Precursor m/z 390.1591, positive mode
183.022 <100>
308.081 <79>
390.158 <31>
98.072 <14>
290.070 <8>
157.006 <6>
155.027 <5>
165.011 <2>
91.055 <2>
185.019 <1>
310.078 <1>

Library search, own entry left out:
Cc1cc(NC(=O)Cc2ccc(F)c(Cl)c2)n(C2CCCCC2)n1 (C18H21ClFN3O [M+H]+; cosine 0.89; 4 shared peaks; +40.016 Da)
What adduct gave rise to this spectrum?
[M+H]+
Possible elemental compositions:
C20H24ClN3O3 (+3.1 ppm), C23H20FN3O2 (-5.5 ppm), C15H27N5O3S2 (-9.5 ppm); 104 CHNOPSFCl formulas within 10 ppm
Which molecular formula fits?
C20H24ClN3O3
For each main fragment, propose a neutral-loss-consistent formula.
290.070 C14H13ClN3O2+, 157.006 C7H6ClO2+, 155.027 C8H8ClO+, 98.072 C4H8N3+
Notable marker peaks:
91.055 = benzyl/tropylium
SMILES:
c1c(C)c(NC(=O)Cc2cc(Cl)c3c(c2)OCCO3)nn1C1CCCCC1
Which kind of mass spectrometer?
Bruker timsTOF Pro 2
Collision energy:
stepped 20/40/60 eV
Collision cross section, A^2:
192.4
